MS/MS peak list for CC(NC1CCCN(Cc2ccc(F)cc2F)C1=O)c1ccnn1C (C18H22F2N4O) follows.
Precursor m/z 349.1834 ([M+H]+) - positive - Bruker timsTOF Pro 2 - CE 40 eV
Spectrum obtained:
<peaks>
[244.1441 2],
[241.1159 14] (C12H15F2N2O+),
[223.1034 2] (C12H13F2N2+),
[196.0953 24] (C11H12F2N+),
[127.0358 37] (C7H5F2+),
[109.0769 100],
[86.0975 2] (C5H12N+)
</peaks>
